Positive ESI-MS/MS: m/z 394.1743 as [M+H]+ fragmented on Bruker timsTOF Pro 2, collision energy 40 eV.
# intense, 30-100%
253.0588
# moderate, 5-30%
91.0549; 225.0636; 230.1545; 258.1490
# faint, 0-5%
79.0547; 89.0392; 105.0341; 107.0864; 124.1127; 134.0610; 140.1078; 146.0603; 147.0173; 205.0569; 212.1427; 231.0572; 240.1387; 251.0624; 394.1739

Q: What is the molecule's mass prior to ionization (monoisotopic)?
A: 393.1664
Q: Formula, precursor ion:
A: C20H23F3N3O2+
Q: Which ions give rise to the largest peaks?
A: 258.1490 C16H20NO2+, 253.0588 C12H8F3N2O+, 230.1545 C15H20NO+, 225.0636 C11H8F3N2+, 205.0569 C11H7F2N2+, 140.1078 C8H14NO+
Q: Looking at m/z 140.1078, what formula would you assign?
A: C8H14NO+
Q: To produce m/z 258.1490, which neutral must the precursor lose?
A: C4H3F3N2
Q: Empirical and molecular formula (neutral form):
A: C20H22F3N3O2
Q: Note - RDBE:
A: 10
Q: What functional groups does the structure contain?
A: amide, alcohol, benzene ring, pyrrolidine, pyrazole, trifluoromethyl
Q: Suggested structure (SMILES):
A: c1cc(C(=O)N2CCC3(CO)CCCC23)ccc1Cn1ccc(C(F)(F)F)n1
